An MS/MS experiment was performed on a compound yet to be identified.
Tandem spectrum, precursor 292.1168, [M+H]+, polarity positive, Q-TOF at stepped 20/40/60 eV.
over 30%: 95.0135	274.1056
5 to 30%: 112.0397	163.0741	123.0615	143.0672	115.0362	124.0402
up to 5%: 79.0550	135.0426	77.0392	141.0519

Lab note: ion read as [M+H]+, so M = 292.1168 - 1.0073 = 291.1095 Da.
31 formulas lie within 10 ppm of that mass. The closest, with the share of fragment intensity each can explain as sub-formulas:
C8H14FN7O4 +1.4 ppm, 100%
C13H19F2NO2S -3.2 ppm, 100%
C13H16F3NO3 +4.5 ppm, 100%
C11H13N7O3 +5.3 ppm, 100%
C16H15F2NO2 +8.4 ppm, 100%
While C13H16F3NO3 and C11H13N7O3 explain an equal share of the peaks, the assignment goes to C13H16F3NO3 (+4.5 ppm, RDBE 5).
Proposed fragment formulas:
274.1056 C13H15F3NO2+, loss of water (H2O)
163.0741 C8H10F3+, loss of C5H7NO3
143.0672 C8H9F2+, loss of C5H8FNO3
135.0426 C6H6F3+, loss of C7H11NO3
112.0397 C5H6NO2+, loss of C8H11F3O
These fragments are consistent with N-{[1-hydroxy-3-(trifluoromethyl)cyclohexyl]methyl}furan-2-carboxamide, C13H16F3NO3 (O=C(NCC1(O)CCCC(C(F)(F)F)C1)c1ccco1).
